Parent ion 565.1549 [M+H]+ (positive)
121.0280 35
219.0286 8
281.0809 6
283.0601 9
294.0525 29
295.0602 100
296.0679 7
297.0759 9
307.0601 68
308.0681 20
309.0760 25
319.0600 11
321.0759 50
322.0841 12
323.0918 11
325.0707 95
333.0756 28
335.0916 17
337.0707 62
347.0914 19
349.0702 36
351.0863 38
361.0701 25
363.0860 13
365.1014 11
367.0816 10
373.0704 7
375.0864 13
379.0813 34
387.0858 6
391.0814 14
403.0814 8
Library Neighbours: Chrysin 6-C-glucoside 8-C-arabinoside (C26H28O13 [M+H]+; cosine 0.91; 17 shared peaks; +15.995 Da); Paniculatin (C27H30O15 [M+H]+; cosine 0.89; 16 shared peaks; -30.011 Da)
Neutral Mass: 564.1479
Candidate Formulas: C26H28O14 (-0.5 ppm), C20H30Cl2F4N6O2S (+2.1 ppm), C22H28Cl2F6N4O2 (-3.1 ppm), C31H25ClN6OS (-4.0 ppm), C18H29FN2O17 (+4.6 ppm); 391 CHNOPSFCl formulas within 5 ppm
Formula: C26H28O14
Fragments: 325.0707 C18H13O6+; 307.0601 C18H11O5+; 295.0602 C17H11O5+
Groups: phenol, alcohol, benzene ring
Smiles: O=c1cc(-c2ccc(O)cc2)oc2c(C3OCC(O)C(O)C3O)c(O)c(C3OC(CO)C(O)C(O)C3O)c(O)c12
Name: Vicenin 3
Reported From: Passiflora incarnata, Vitex polygama, Vitex lucens and others
Instrument: Orbitrap ID-X
Collision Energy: NCE 60%
